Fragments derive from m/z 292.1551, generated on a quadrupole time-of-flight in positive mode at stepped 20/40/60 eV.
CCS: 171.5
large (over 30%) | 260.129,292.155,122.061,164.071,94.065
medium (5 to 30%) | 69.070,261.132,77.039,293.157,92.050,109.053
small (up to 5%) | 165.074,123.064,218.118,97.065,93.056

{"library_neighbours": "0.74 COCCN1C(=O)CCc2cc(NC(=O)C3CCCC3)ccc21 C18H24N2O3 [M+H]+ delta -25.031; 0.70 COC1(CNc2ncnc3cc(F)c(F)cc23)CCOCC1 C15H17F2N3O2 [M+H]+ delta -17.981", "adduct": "[M+H]+", "formula": "C16H21NO4", "neutral_losses": "CH4O (methanol) to 260.129", "smiles": "COC(=O)CCOc1ccc(NC(=O)C2CCCC2)cc1", "name": "methyl 3-(4-cyclopentaneamidophenoxy)propanoate"}
